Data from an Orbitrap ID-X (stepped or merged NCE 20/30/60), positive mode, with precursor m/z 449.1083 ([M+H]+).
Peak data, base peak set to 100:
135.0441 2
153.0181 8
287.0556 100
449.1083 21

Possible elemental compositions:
C21H20O11 (+1.0 ppm), C15H27ClFN2O6PS (+2.3 ppm), C20H23F3O4S2 (+4.5 ppm); 177 CHNOPSFCl formulas within 5 ppm
MolecularFormula:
C21H20O11
Label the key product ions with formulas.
287.0556 C15H11O6+; 153.0181 C7H5O4+
Neutral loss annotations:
C6H10O5 (an anhydrohexose) to 287.0556
Class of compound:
Flavonoid glycosides
Which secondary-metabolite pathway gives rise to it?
Shikimates and Phenylpropanoids > Flavonoids
Any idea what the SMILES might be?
O=c1cc(-c2ccc(OC3OC(CO)C(O)C(O)C3O)c(O)c2)oc2cc(O)cc(O)c12
Best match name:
luteolin-4'-o-glucoside
Where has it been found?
Punica granatum, Pseudognaphalium affine, Phillyrea latifolia, among others
